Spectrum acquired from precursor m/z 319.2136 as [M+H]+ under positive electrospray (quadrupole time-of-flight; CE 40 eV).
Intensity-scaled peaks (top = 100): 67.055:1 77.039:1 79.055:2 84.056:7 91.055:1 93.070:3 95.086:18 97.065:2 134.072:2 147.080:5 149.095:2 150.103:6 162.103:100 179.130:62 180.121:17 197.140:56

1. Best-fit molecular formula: C17H26N4O2
2. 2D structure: Cn1cnnc1C1CC(O)C(CNC(=O)C2CC3(CCC3)C2)C1
